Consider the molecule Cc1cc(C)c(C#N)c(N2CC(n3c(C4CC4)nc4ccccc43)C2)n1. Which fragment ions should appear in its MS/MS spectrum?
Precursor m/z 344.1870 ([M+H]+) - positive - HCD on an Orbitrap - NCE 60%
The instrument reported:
104.049:14[C7H6N+] 131.060:27[C8H7N2+] 149.071:100 158.071:6[C9H8N3+] 159.092:2[C10H11N2+] 169.076:2[C11H9N2+] 171.079:5[C10H9N3+] 185.094:2[C11H11N3+] 186.102:21[C11H12N3+]
